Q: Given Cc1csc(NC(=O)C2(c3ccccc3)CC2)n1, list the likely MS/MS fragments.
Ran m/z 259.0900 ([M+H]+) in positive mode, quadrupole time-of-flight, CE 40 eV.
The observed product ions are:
strong (>30%): 115.0546 117.0702
medium (5-30%): 91.0543
CCS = 157.6
